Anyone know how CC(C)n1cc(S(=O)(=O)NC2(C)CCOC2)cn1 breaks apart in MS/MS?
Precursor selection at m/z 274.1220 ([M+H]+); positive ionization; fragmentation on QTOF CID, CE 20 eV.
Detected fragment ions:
**5-30%** 148.0183,173.0388,190.0649,232.0750
**above 30% of base peak** 85.0651,274.1225
